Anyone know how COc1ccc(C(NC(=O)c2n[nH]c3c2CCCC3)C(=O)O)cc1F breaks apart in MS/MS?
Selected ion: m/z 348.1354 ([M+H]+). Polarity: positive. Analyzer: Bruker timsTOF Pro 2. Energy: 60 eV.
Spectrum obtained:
s, over 30%	112.033; 149.072; 127.056 [C7H8FO+]
m, 5 to 30%	155.051 [C8H8FO2+]; 95.030 [C6H4F+]; 77.040; 97.045 [C6H6F+]; 84.038 [C5H5F+]; 79.055
w, up to 5%	94.066; 121.040 [C6H5N2O+]; 125.041 [C7H6FO+]
